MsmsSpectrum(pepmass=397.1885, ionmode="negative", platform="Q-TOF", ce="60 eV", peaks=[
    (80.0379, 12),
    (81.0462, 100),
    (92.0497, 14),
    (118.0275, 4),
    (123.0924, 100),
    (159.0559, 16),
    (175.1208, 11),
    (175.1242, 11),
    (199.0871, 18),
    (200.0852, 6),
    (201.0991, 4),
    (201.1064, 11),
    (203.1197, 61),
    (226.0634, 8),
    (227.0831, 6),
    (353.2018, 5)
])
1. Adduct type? [M-H]-
2. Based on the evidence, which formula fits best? C21H26N4O4
3. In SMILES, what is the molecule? Cc1nn(C(C)C)cc1C(=O)Nc1cccc(C(=O)N2CCCCC2C(=O)O)c1
